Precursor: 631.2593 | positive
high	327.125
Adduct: [2M+Na]+
Neutral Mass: 304.1358
Formula: C15H20N4OS
Fragments: 327.125 C15H20N4NaOS+
Rdbe: 8
Instrument: Bruker timsTOF Pro 2
Collision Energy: 20/40/60 eV combined
Ccs: 237.5
